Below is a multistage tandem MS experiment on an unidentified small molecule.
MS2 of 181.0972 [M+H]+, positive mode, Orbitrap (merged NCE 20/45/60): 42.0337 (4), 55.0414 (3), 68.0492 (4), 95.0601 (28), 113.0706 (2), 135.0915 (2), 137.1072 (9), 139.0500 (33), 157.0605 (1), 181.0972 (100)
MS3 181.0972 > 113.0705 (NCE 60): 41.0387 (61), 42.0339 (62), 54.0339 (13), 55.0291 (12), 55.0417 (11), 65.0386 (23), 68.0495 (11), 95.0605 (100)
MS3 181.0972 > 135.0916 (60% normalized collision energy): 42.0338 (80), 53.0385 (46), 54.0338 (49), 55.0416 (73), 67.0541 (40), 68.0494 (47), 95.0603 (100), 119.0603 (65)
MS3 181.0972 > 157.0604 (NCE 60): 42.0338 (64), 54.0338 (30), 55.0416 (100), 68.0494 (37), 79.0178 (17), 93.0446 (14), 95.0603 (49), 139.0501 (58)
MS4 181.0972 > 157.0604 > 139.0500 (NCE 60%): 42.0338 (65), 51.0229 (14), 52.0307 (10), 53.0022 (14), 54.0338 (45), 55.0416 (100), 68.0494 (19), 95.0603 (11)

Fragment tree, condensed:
C9H13N2O2+ -(C4H4O)-> C5H9N2O+
C9H13N2O2+ -(CH2O2)-> C8H11N2+
{"formula": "C9H12N2O2", "smiles": "Cn1nc2c(c1C(=O)O)CCCC2"}
